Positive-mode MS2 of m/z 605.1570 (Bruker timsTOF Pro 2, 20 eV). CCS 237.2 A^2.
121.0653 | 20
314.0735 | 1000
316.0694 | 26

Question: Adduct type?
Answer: [2M+Na]+
Question: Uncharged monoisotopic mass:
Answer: 291.0842
Question: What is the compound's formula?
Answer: C14H14FN3OS
Question: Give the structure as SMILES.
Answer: O=C(c1csc(NCC)n1)N1CCc2c(F)cccc21
Question: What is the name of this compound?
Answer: N-ethyl-4-(4-fluoro-2,3-dihydro-1H-indole-1-carbonyl)-1,3-thiazol-2-amine
